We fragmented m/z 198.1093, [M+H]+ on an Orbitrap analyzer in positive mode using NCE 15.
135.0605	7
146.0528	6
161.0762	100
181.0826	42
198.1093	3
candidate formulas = C11H13F2N (+2.1 ppm), C6H11N7O (-2.5 ppm), C8H14F3NO (-3.7 ppm), C5H15N3O5 (+4.3 ppm)
formula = C11H13F2N
fragments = 181.0826 C11H11F2+; 161.0762 C11H10F+; 146.0528 C10H7F+
groups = primary amine, benzene ring, aryl fluoride
smiles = NCC(=CF)CCc1ccc(F)cc1
name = Mofegiline
